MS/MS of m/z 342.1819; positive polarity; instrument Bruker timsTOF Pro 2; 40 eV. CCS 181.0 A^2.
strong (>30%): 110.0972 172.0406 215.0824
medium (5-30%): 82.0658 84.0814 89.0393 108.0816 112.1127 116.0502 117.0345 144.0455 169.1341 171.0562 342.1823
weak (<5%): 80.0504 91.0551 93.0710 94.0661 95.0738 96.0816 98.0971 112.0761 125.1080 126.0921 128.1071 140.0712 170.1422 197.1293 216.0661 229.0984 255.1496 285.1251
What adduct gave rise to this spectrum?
[M+H]+
Determine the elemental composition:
C19H23N3O3
Suggested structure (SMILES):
CCN1CCC2OCCN(C(=O)c3ocnc3-c3ccccc3)C2C1
